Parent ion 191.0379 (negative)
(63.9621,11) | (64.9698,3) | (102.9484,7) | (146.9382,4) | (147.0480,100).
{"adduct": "[M-H]-", "candidate_formulas": "C10H9ClN2 (-1.3 ppm), C8H5FN4O (+2.3 ppm), C7H12O4S (-2.4 ppm), C5H6F2N4O2 (-3.7 ppm), C8H13FS2 (+4.7 ppm)", "formula": "C7H12O4S", "fragments": "147.0480 C6H11O2S-; 63.9621 O2S-", "smiles": "O=C(O)C1CCCCCS1(=O)=O", "instrument": "Orbitrap ID-X", "collision_energy": "NCE 15"}
